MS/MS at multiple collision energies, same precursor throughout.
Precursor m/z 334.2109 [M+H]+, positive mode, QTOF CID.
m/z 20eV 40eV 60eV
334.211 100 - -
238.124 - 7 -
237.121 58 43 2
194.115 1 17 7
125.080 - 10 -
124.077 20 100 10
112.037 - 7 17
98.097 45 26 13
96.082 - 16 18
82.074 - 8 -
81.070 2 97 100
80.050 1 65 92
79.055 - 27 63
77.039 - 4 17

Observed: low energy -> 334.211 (C16H27F3N3O+) base peak; high energy -> 81.070 (C6H9+) base peak.
1. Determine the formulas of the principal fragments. 237.121 C10H16F3N2O+; 194.115 C9H15F3N+; 124.077 C7H10NO+; 112.037 C3H5F3N+; 98.097 C6H12N+; 96.082 C6H10N+; 81.070 C6H9+; 80.050 C5H6N+
2. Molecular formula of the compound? C16H26F3N3O
3. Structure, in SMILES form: O=C(NCCC1CCN(CC(F)(F)F)CC1)N1CC2CCC1C2
4. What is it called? N-{2-[1-(2,2,2-trifluoroethyl)piperidin-4-yl]ethyl}-2-azabicyclo[2.2.1]heptane-2-carboxamide
